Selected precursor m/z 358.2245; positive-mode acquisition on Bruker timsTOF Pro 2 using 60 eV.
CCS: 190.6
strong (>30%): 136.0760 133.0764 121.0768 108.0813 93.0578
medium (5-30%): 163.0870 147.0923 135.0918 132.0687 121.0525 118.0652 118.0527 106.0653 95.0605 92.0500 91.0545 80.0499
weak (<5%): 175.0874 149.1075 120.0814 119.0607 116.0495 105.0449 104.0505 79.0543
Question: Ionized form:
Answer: [M+H]+
Question: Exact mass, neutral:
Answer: 357.2165
Question: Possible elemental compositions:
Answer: C10H29FN9O2P (+1.8 ppm), C19H27N5O2 (+2.1 ppm), C19H35NOS2 (+3.4 ppm), C14H25F2N9 (-8.0 ppm), C17H26F3N5 (+8.9 ppm); 29 CHNOPSFCl formulas within 10 ppm
Question: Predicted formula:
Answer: C19H27N5O2
Question: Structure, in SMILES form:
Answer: CC(C)c1[nH]ccc1C(=O)NCC1CCC(=O)N(C)C1c1cnn(C)c1
